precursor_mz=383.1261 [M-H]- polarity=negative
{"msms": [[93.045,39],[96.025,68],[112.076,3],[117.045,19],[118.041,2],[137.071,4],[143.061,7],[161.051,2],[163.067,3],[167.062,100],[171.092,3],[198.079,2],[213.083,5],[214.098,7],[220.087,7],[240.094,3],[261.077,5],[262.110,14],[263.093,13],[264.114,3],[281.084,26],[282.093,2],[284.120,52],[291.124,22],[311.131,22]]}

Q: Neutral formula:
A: C18H17FN6O3
Q: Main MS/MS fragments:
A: 163.067 C9H8FN2-; 143.061 C9H7N2-; 117.045 C7H5N2-; 96.025 C5H3FN-
Q: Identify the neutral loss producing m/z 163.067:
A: C9H8N4O3
Q: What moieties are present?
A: carboxylic acid; amide; pyridine; aryl fluoride
Q: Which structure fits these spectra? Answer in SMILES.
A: CCN(CCc1cn(-c2cncc(C(=O)O)c2)nn1)C(=O)c1cncc(F)c1
Q: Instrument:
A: Orbitrap ID-X
Q: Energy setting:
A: 30% (normalized)
